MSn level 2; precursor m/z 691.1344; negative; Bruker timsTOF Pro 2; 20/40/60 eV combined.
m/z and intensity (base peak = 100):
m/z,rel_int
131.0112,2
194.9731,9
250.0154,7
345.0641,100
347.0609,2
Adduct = [2M-H]-
Formula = C13H13F3N4O2S
Smiles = Cc1nnc(CNS(=O)(=O)c2cc(F)c(F)c(F)c2)n1C1CC1
